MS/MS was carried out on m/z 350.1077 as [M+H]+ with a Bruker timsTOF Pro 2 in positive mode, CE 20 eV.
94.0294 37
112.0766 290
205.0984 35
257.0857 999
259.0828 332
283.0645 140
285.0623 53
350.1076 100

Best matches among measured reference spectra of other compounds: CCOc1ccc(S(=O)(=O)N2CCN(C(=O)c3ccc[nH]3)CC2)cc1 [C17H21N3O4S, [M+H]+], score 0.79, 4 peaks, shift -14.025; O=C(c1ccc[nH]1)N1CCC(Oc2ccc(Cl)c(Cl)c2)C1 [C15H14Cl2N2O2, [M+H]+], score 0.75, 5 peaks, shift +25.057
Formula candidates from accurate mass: C14H18ClF2N3O3 (-0.1 ppm), C17H17ClFN3O2 (+3.1 ppm), C10H19N7O3S2 (+3.9 ppm); 85 CHNOPSFCl formulas within 10 ppm
Provide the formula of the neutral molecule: C17H17ClFN3O2
SMILES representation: O=C(c1ccc[nH]1)N1CCC(C(=O)Nc2ccc(F)c(Cl)c2)CC1
Common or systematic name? N-(3-chloro-4-fluorophenyl)-1-(1H-pyrrole-2-carbonyl)piperidine-4-carboxamide
